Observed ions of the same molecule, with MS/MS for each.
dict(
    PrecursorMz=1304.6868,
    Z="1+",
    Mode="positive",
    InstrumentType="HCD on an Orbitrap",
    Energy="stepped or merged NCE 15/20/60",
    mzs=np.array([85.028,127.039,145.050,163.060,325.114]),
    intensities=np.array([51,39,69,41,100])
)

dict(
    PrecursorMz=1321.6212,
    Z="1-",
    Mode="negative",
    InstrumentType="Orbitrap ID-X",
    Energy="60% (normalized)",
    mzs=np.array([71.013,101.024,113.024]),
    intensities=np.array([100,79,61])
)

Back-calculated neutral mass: 1286.6530 from 1304.6868 as [M+NH4]+, 1286.6518 from 1321.6212 as [M+Cl]-.
Formula: C60H102O29
Fragments: from the [M+NH4]+ precursor, 325.114 C12H21O10+, 163.060 C6H11O5+, 145.050 C6H9O4+, 127.039 C6H7O3+, 85.028 C4H5O2+
Name: Mogroside V
Smiles: CC(CCC(OC1OC(COC2OC(CO)C(O)C(O)C2O)C(O)C(O)C1OC1OC(CO)C(O)C(O)C1O)C(C)(C)O)C1CCC2(C)C3CC=C4C(CCC(OC5OC(COC6OC(CO)C(O)C(O)C6O)C(O)C(O)C5O)C4(C)C)C3(C)C(O)CC12C
Main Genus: Siraitia
